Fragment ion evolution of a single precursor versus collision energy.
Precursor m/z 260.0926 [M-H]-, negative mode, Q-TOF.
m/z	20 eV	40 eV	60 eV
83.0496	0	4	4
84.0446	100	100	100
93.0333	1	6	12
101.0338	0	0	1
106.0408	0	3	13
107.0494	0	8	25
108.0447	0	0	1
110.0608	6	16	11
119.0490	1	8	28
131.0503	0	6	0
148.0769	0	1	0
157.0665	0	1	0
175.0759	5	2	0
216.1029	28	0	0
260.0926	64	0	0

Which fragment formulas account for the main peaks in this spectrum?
216.1029 C13H14NO2-, 119.0490 C8H7O-, 110.0608 C6H8NO-, 107.0494 C7H7O-, 106.0408 C7H6O-, 93.0333 C6H5O-, 84.0446 C4H6NO-
Molecular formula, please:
C14H15NO4
Which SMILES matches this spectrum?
O=C(O)C1(C(=O)NC2COc3ccccc3C2)CC1
